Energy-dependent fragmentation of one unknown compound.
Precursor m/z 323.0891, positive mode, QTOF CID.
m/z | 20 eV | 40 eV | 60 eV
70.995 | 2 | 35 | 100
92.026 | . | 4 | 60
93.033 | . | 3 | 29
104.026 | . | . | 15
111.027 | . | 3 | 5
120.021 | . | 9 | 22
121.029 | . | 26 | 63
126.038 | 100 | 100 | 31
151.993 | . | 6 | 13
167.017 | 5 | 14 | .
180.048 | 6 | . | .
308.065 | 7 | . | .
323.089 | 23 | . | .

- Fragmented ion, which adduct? [M+H]+
- Major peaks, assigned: 167.017 C8H7O2S+, 151.993 C7H4O2S+, 126.038 C6H8NS+, 104.026 C7H4O+
- Formula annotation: C15H18N2O2S2
- Structure, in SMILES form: CCc1nc(CN(C)C(=O)c2ccc(S(C)=O)cc2)cs1
